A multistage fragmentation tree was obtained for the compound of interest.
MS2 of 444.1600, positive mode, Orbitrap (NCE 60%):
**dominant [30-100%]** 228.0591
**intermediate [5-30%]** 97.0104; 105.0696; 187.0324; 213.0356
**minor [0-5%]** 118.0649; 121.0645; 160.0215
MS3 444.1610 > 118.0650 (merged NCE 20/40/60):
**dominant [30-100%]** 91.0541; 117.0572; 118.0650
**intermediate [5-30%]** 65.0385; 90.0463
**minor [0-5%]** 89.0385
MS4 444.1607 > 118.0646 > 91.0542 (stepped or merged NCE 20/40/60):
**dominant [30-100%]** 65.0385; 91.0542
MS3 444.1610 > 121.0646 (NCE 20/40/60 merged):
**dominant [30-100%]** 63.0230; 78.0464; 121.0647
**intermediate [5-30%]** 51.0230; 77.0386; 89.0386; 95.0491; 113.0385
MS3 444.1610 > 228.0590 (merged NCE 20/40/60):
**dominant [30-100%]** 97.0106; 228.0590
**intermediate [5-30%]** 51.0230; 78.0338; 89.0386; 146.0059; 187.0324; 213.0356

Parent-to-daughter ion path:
C23H22N7OS+ -(C15H14N6OS)-> C8H8N+ -(CHN)-> C7H7+
C23H22N7OS+ -(C11H12N4O)-> C12H10N3S+
adduct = [M+H]+
formula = C23H21N7OS
smiles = Cc1nn(C)c2nc(-c3cccs3)cc(C(=O)NCc3ccccc3Cn3cncn3)c12
